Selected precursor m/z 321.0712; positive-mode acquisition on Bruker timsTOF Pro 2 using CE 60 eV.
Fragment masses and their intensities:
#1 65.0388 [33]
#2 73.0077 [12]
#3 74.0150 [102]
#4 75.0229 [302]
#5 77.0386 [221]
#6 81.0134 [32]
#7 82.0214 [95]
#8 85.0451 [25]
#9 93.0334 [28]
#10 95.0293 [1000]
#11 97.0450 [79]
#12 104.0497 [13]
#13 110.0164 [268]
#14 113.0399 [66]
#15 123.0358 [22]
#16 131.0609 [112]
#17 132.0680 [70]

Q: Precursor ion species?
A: [M+H]+
Q: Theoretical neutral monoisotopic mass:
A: 320.0631
Q: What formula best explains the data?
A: C15H13FN2O3S
Q: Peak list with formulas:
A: 131.0609 C8H7N2+, 110.0164 C6H3FO+, 95.0293 C6H4F+, 77.0386 C6H5+, 75.0229 C6H3+
Q: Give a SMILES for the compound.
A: COc1cc(F)ccc1S(=O)(=O)n1c(C)nc2ccccc21
